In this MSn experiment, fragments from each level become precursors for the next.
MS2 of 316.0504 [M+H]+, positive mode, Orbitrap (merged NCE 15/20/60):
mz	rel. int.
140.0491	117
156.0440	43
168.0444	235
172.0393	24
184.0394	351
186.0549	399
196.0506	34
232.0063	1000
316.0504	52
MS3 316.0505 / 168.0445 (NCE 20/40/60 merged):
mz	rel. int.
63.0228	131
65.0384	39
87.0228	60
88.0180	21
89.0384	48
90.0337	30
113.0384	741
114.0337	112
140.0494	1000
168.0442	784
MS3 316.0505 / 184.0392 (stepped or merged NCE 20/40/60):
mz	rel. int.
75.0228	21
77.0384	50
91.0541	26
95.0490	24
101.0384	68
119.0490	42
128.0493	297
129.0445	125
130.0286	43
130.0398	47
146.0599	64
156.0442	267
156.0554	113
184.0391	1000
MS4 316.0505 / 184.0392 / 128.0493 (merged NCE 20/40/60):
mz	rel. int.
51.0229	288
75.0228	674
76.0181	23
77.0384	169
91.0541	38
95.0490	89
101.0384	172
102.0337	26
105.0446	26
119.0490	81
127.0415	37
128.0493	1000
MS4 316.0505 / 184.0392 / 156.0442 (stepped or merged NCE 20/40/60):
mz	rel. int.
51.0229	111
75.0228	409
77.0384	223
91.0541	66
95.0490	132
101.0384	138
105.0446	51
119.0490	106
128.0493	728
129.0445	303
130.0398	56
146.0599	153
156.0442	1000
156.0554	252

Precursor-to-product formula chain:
C13H10N5O3S+, minus C2H4N4O2S gives C11H6NO+
Formula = C13H9N5O3S
Name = 2-oxo-N-(1H-1,2,4-triazol-5-yl)-1,2-dihydrobenzo[cd]indole-6-sulfonamide
Smiles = O=C1Nc2ccc(S(=O)(=O)Nc3ncn[nH]3)c3cccc1c23
